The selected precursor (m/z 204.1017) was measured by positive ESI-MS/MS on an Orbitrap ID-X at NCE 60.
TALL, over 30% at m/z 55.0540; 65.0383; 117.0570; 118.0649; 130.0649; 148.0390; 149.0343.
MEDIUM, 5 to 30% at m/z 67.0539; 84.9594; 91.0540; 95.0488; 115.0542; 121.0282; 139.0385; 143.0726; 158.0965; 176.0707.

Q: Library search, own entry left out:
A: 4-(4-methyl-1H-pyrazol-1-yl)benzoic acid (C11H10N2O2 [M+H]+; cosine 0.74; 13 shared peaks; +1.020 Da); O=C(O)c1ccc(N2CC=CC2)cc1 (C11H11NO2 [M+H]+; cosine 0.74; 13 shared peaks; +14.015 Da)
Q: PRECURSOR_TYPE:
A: [M+H-H2O]+
Q: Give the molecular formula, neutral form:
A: C12H15NO3
Q: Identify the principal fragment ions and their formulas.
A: 148.0390 C8H6NO2+; 130.0649 C9H8N+; 121.0282 C7H5O2+; 118.0649 C8H8N+; 117.0570 C8H7N+; 95.0488 C6H7O+; 65.0383 C5H5+; 55.0540 C4H7+
Q: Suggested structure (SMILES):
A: O=C(O)c1ccc(N2CCC(O)CC2)cc1
Q: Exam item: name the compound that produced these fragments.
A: 4-(4-hydroxypiperidin-1-yl)benzoic acid
